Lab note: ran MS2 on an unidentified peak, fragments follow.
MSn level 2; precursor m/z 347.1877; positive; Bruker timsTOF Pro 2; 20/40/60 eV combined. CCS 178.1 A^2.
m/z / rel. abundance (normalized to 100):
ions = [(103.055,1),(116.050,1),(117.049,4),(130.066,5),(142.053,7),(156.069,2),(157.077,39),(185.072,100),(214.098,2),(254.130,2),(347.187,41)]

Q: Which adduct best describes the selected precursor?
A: [M+H]+
Q: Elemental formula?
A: C21H22N4O
Q: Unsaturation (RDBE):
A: 13
Q: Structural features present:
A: amide, aniline nitrogen, benzene ring, pyrrolidine
Q: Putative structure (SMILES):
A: Cc1nc2ccc(C(=O)N3CCC(Nc4ccccc4)C3)cc2nc1C
